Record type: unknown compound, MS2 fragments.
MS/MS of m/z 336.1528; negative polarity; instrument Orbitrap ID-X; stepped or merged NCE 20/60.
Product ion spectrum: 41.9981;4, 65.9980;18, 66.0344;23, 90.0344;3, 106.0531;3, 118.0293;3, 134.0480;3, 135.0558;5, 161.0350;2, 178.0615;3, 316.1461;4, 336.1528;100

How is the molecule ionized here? [M-H]-. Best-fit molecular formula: C17H21F2N3O2. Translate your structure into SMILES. O=C(c1cnc(C2CC2)[nH]c1=O)N1C2CCC1CC(CC(F)F)C2.
